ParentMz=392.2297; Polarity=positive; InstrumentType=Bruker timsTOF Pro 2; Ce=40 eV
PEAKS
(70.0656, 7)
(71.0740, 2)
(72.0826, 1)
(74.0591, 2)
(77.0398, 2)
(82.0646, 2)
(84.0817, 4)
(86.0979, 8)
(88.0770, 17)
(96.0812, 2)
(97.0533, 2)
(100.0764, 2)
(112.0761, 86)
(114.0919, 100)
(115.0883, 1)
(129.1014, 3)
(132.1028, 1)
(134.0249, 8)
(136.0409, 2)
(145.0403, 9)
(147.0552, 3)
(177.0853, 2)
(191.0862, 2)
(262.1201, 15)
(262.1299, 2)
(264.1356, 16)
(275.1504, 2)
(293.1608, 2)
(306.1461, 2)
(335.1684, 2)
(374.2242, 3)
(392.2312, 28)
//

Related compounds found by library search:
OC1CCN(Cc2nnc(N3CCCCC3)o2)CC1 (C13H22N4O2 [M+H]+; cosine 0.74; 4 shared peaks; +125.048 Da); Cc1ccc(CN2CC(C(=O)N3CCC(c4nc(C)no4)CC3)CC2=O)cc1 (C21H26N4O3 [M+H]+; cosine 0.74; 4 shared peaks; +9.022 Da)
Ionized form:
[M+H]+
Which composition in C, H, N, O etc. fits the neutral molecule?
C19H29N5O4
How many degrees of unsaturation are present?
8
SMILES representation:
CN1CCOC(CNC(=O)c2cncc(C(=O)NCC3CN(C)CCO3)c2)C1
